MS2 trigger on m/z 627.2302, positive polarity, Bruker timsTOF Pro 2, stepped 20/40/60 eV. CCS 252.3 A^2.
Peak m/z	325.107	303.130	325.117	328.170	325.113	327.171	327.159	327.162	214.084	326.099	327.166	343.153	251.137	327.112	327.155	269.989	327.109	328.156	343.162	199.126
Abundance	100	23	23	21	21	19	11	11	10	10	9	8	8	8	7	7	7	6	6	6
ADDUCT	[2M+Na]+
FORMULA	C15H18N4OS
